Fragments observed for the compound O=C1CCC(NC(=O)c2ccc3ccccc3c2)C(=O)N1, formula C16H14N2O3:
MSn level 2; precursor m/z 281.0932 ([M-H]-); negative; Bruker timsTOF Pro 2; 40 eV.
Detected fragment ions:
mz,intensity
210.0929,19
210.0551,11
170.0615,62
166.0651,7
152.0487,7
128.0353,56
127.0553,100
110.0247,14
84.0439,3
82.0300,71
